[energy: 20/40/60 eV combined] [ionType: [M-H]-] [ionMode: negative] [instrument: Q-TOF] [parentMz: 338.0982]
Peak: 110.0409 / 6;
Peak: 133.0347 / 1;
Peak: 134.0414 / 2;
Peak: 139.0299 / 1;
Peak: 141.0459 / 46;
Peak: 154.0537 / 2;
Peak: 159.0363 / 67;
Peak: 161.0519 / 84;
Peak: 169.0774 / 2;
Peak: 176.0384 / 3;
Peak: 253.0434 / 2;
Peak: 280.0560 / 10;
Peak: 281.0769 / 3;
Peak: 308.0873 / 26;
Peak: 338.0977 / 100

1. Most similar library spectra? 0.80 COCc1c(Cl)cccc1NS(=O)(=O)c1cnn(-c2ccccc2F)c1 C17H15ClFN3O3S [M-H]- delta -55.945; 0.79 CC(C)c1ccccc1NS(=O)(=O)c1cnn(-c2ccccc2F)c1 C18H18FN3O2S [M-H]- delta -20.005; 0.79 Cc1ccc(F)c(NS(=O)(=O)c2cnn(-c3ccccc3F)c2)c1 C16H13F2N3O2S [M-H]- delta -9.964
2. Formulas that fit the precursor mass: C15H18FN3O3S (+0.5 ppm), C10H19ClFN7OS (+3.1 ppm), C17H19ClFNO3 (+5.1 ppm), C14H21Cl2F2N3 (-7.6 ppm), C11H14FN9OS (+8.5 ppm); 71 CHNOPSFCl formulas within 10 ppm
3. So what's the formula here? C15H18FN3O3S
4. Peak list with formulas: 161.0519 C9H6FN2-, 159.0363 C9H4FN2-, 141.0459 C9H5N2-
5. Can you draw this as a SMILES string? O=S(=O)(NC1(CCO)CCC1)c1cnn(-c2ccccc2F)c1
